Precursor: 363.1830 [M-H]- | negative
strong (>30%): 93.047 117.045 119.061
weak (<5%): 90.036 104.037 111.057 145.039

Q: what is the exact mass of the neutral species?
364.1899
Formulas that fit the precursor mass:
C21H24N4O2 (+1.0 ppm), C15H26F2N4O4 (-5.3 ppm), C10H26F2N6O6 (+5.7 ppm), C14H29N4O5P (+7.5 ppm), C19H34Cl2O2 (-9.1 ppm); 49 CHNOPSFCl formulas within 10 ppm
Write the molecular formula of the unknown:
C21H24N4O2
Peak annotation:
119.061 C7H7N2-; 117.045 C7H5N2-; 111.057 C5H7N2O-; 93.047 C5H5N2-
Compound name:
4-cyclopropyl-N-[1-(3-phenylpropanoyl)pyrrolidin-3-yl]pyrimidine-5-carboxamide
Give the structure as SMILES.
O=C(NC1CCN(C(=O)CCc2ccccc2)C1)c1cncnc1C1CC1
MS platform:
Bruker timsTOF Pro 2
CE:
60 eV
Collision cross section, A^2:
196.3
